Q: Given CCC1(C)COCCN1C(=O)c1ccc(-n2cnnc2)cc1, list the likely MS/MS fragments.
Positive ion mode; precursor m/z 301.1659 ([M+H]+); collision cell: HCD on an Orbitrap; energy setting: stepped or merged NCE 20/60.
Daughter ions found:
Strong: 145.063 [C8H7N3+] / 231.088 [C11H11N4O2+] / 301.166 [C16H21N4O2+]
Medium: 159.079 / 177.053 / 213.077 [C11H9N4O+]
Weak: 203.093 [C10H11N4O+] / 215.093 [C11H11N4O+]
